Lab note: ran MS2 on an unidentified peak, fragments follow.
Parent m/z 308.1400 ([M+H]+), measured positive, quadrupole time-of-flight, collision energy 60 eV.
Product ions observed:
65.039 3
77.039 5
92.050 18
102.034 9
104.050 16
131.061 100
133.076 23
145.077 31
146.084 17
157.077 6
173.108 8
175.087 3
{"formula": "C18H17N3O2", "groups": "alcohol, nitrile, benzene ring, imidazole", "smiles": "Cc1nc2ccccc2n1CC(O)COc1ccc(C#N)cc1"}
